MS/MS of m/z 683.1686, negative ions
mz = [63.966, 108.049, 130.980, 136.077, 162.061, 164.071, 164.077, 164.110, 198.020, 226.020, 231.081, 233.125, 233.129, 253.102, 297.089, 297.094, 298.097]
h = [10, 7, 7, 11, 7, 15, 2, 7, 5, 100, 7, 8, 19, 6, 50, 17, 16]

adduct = [2M-H]-
formula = C14H18N2O6S
rdbe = 7
name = 5-{[2-(pyrrolidine-1-carbonyl)pyrrolidin-1-yl]sulfonyl}furan-2-carboxylic acid
smiles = O=C(O)c1ccc(S(=O)(=O)N2CCCC2C(=O)N2CCCC2)o1
instrument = Bruker timsTOF Pro 2
collision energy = 60 eV
ccs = 239.8
